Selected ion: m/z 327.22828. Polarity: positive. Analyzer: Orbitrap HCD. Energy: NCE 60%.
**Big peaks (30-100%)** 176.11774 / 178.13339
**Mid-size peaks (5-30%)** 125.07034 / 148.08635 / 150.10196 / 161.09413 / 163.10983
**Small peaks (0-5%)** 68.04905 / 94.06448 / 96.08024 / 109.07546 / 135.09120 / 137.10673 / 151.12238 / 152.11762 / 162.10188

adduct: [M+H]+
formula: C18H26N6
smiles: CCc1c(C)nc(C)nc1N1CCN(c2nc(C)cc(C)n2)CC1
